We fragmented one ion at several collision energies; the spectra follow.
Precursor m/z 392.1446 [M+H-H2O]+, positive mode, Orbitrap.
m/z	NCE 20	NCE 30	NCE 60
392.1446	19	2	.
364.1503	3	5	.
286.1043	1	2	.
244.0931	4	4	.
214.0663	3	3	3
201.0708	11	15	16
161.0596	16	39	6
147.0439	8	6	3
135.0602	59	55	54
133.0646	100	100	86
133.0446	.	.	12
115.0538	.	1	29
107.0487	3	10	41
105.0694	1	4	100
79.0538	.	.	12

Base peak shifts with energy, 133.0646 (C9H9O+) first, then 105.0694 (C8H9+) at the top of the ramp.
formula	C24H21F2NO3
name	Ezetimibe
smiles	O=C1C(CCC(O)c2ccc(F)cc2)C(c2ccc(O)cc2)N1c1ccc(F)cc1
